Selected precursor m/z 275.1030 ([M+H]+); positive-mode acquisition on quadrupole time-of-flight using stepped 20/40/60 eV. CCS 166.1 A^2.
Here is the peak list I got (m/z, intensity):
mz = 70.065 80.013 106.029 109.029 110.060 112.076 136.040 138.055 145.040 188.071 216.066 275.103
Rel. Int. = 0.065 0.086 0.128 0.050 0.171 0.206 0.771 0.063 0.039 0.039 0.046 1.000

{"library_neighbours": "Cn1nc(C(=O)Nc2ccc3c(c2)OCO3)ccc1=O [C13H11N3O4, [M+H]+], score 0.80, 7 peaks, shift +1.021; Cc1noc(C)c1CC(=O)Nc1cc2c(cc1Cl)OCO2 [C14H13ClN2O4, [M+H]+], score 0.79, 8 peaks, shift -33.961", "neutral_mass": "274.0954", "formula": "C14H14N2O4", "precursor_ion": "C14H15N2O4+", "fragments": "138.055 C7H8NO2+, 136.040 C7H6NO2+, 112.076 C6H10NO+, 110.060 C6H8NO+, 109.029 C6H5O2+, 106.029 C6H4NO+, 80.013 C4H2NO+, 70.065 C4H8N+", "name": "N-(1,3-dioxaindan-5-yl)-2-(3,5-dimethyl-1,2-oxazol-4-yl)acetamide", "smiles": "Cc1noc(C)c1CC(=O)Nc1ccc2c(c1)OCO2"}
